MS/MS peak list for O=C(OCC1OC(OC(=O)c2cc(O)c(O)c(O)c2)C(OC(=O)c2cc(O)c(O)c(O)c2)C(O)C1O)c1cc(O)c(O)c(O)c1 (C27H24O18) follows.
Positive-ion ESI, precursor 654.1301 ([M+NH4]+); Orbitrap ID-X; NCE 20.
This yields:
**dominant, 30-100%** 153.018 [C7H5O4+]
**intermediate, 5-30%** 449.072 [C20H17O12+]; 467.082 [C20H19O13+]; 237.040 [C11H9O6+]; 297.061 [C13H13O8+]; 279.051 [C13H11O7+]
**minor, 0-5%** 261.039 [C13H9O6+]
